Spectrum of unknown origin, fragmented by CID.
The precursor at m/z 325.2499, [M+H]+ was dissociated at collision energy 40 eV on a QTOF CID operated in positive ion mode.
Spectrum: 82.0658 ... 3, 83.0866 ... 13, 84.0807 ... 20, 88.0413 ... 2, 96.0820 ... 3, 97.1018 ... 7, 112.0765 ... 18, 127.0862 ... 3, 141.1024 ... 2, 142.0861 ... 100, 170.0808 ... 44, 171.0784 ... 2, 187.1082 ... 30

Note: [M+H]+ assumed; M = 325.2499 - 1.0073 = 324.2426 Da.
Entry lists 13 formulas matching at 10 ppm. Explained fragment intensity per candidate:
C11H32N8OS +2.0 ppm, 87%
C18H32N2O3 +4.1 ppm, 99%
C12H33N6O2P +7.3 ppm, 47%
Best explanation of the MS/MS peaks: C18H32N2O3 (+4.1 ppm, RDBE 4).
Fragment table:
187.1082 C8H15N2O3+, loss of C10H18
170.0808 C8H12NO3+, loss of C10H21N
142.0861 C7H12NO2+, loss of C11H21NO
112.0765 C6H10NO+, loss of C12H23NO2
97.1018 C7H13+, loss of C11H20N2O3
96.0820 C6H10N+, loss of C12H23NO3
84.0807 C5H10N+, loss of C13H23NO3; tetrahydropyridinium (piperidine type)
83.0866 C6H11+, loss of C12H22N2O3
Observed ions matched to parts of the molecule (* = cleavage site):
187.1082 *OCC(=O)N1CCC(C(N)=O)CC1
170.0808 *OCC(=O)N1CCC(C(*)=O)CC1
142.0861 *OCC(=O)N1CCC(*)CC1
97.1018 *C1CCC(C)CC1*
Structure: CC1CCC(C(C)C)C(OCC(=O)N2CCC(C(N)=O)CC2)C1 (C18H32N2O3).
